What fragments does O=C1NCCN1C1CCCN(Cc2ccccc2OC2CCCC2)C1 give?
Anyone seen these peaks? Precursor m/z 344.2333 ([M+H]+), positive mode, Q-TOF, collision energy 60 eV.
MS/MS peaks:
30-100%	107.0499
5-30%	77.0393, 79.0548
